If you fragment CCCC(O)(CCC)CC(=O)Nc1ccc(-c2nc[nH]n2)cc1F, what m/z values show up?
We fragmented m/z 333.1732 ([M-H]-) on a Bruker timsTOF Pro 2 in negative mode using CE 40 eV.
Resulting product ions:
Major: 177.058 [C8H6FN4-] | Moderate: 176.051 / 219.069 [C10H8FN4O-] | Minor: 149.039 / 149.052 / 199.062 [C10H7N4O-]
CCS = 186.8
